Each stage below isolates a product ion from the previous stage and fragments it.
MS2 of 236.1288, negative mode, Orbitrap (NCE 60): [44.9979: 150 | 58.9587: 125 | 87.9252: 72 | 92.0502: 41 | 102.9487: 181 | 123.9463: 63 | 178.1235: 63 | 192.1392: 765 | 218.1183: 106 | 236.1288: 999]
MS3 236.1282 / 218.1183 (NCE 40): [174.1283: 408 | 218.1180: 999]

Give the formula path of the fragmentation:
C13H18NO3-, minus H2O gives C13H16NO2-
Q: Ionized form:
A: [M-H]-
Q: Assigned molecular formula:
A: C13H19NO3
Q: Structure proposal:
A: O=C(O)CNC(=O)C12CC3CC(CC(C3)C1)C2
